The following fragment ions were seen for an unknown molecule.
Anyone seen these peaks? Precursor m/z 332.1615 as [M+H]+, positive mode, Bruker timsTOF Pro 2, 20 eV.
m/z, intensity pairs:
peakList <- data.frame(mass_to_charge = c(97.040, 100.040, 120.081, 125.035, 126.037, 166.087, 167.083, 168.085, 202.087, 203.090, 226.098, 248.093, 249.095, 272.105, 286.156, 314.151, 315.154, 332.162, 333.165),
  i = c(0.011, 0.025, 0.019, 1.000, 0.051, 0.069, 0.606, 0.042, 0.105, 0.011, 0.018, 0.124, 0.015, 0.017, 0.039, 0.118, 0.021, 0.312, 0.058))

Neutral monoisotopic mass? 331.1532
Peak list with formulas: 314.151 C17H20N3O3+; 167.083 C8H11N2O2+; 125.035 C5H5N2O2+
Which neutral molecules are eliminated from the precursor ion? H2O (water) to 314.151
Empirical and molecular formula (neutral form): C17H21N3O4
Calc. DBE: 9
Give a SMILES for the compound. CC(C)c1noc(CCC(=O)Nc2ccc(C(C)C(=O)O)cc2)n1
Give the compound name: 2-(4-{3-[3-(propan-2-yl)-1,2,4-oxadiazol-5-yl]propanamido}phenyl)propanoic acid
